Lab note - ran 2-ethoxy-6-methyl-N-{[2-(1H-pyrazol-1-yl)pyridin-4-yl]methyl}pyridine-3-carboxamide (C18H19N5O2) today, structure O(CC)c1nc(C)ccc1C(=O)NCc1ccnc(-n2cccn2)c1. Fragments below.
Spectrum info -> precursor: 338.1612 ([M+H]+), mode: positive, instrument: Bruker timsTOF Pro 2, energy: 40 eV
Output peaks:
136.0399 100
175.0985 17
158.0720 11
203.1296 9
108.0450 8
164.0714 8
174.1001 5
131.0605 4
80.0499 3
186.1033 3
202.1214 2
146.0716 2
